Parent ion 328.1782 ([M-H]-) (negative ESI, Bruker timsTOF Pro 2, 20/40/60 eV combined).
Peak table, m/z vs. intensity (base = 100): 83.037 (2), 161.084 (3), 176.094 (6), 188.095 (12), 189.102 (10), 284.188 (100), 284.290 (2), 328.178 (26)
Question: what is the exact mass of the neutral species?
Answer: 329.1852
Question: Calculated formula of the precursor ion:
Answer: C17H22N5O2-
Question: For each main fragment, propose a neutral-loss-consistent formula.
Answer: 284.188 C16H22N5-; 188.095 C9H10N5-; 176.094 C8H10N5-; 161.084 C8H9N4-
Question: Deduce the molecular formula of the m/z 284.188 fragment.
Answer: C16H22N5-
Question: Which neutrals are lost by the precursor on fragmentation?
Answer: CO2 (carbon dioxide) to 284.188
Question: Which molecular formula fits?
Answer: C17H23N5O2
Question: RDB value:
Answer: 9
Question: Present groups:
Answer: carboxylic acid; aniline nitrogen; pyrrolidine; pyrimidine
Question: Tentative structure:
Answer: n12ncnc1nc(CCC)cc2N1CC2CCCCC2(C(=O)O)C1
